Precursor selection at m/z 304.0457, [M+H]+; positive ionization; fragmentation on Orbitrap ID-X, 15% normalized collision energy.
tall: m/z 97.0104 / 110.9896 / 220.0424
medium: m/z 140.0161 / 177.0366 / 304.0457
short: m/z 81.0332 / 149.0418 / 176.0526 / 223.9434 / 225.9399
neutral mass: 303.0388
formula: C15H13NO2S2
rdbe: 10
smiles: O=C(c1ccsc1)N(Cc1ccoc1)Cc1cccs1
